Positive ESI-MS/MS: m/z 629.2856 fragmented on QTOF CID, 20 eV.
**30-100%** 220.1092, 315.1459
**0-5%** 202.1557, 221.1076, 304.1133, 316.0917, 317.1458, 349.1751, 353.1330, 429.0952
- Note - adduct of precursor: [2M+H]+
- Predicted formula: C16H18N4O3
- SMILES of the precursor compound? C(Oc1cccnc1)C1CC(OC)CN1C(=O)c1ccnnc1
- So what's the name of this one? 4-[(2S,4R)-4-methoxy-2-[(pyridin-3-yloxy)methyl]pyrrolidine-1-carbonyl]pyridazine
